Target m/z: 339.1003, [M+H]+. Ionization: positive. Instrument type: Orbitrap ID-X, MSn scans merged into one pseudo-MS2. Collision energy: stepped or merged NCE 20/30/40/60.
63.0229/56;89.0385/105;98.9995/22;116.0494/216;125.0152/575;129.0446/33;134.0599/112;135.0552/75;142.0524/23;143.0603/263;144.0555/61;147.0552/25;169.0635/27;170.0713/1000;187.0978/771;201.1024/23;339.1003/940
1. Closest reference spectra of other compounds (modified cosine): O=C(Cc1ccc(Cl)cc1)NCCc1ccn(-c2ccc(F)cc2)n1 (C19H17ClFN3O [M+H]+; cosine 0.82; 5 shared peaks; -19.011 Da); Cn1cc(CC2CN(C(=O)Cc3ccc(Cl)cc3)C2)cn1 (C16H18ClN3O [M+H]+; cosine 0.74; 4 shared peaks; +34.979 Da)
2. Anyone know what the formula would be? C18H15ClN4O
3. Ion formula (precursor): C18H16ClN4O+
4. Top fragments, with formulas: 187.0978 C10H11N4+; 170.0713 C10H8N3+; 135.0552 C7H7N2O+; 134.0599 C8H8NO+; 125.0152 C7H6Cl+; 116.0494 C8H6N+; 89.0385 C7H5+; 63.0229 C5H3+
5. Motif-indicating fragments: 125.0152 = chlorobenzyl
6. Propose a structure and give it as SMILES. O=C(Cc1ccc(Cl)cc1)NCc1nccnc1-c1cccnc1
